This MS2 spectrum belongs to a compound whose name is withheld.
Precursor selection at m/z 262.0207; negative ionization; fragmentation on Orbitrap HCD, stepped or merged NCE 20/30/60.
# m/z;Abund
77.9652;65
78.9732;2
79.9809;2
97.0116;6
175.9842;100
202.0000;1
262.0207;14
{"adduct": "[M-H]-", "fragments": "175.9842 C5H6NO2S2-; 97.0116 C5H5S-; 77.9652 NO2S-", "formula": "C9H13NO4S2", "rdbe": "4", "groups": "carboxylic acid; sulfonamide; thiophene", "smiles": "S(=O)(=O)(NC(C)CC(=O)O)c1sccc1C"}
